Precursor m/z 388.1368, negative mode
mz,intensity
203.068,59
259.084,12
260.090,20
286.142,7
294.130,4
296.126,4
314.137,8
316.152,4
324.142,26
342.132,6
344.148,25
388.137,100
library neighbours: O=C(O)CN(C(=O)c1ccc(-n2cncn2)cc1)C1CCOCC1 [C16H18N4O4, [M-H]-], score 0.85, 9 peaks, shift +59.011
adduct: [M-H]-
candidate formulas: C21H21F2NO4 (+0.5 ppm), C16H24F5NO2S (-1.8 ppm), C15H30Cl2FN3OS (-7.7 ppm); 106 CHNOPSFCl formulas within 10 ppm
formula: C21H21F2NO4
neutral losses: CO2 (carbon dioxide) to 344.148
smiles: Cc1cc(F)ccc1-c1ccc(C(=O)N(CC(=O)O)C2CCOCC2)cc1F
name: 2-(1-{2,4'-difluoro-2'-methyl-[1,1'-biphenyl]-4-yl}-N-(oxan-4-yl)formamido)acetic acid
instrument: Bruker timsTOF Pro 2
collision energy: 20 eV
ccs: 199.8
